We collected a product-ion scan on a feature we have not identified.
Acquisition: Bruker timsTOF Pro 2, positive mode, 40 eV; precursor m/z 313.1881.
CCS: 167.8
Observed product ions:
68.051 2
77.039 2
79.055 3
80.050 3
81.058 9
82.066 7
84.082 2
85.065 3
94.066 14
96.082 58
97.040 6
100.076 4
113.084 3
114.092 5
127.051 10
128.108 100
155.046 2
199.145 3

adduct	[M+H]+
neutral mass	312.1798
fragments	128.108 C7H14NO+, 96.082 C6H10N+, 94.066 C6H8N+
formula	C14H24N4O4
rdbe	5
smiles	n1oc(COCC(=O)N(C)CC2CC(OC)CN2C)nc1C
